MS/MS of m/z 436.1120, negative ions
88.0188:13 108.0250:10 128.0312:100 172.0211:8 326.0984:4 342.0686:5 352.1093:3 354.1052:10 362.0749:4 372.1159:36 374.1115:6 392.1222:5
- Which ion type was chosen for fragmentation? [M-H]-
- Formulas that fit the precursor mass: C14H20FN5O10 (-0.3 ppm), C22H22ClF2NO4 (-2.9 ppm), C13H23F3N3O8P (+4.1 ppm); 125 CHNOPSFCl formulas within 5 ppm
- Best-fit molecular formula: C22H22ClF2NO4
- Chemical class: Benzenoids > Benzene and substituted derivatives > Anilides
- Proposed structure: CC1(C)CCC(C)(C)c2c1cc(C(=O)Nc1cc(F)c(C(=O)O)c(F)c1)c(O)c2Cl
- MS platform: Orbitrap ID-X
- Energy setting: 60% (normalized)
